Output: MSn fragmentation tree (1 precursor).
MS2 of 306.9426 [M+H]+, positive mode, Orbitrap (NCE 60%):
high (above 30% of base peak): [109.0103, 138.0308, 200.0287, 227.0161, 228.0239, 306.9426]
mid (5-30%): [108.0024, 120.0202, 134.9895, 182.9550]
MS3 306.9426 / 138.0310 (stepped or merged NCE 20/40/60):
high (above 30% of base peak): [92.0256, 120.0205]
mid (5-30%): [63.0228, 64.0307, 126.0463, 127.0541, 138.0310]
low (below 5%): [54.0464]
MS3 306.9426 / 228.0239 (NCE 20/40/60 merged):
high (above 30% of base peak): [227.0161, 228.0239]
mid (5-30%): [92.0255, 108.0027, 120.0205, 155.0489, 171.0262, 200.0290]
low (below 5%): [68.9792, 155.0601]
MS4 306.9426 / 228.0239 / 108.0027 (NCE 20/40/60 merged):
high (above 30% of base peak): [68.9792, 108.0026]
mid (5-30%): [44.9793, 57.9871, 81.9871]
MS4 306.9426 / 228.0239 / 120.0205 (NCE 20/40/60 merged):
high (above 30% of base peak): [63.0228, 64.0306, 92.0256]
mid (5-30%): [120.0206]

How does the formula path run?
C13H8BrO2S+, minus Br gives C13H8O2S+
{"formula": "C13H7BrO2S", "class": "Benzopyrans / 1-benzopyrans", "smiles": "O=c1cc(-c2cccs2)oc2ccc(Br)cc12"}
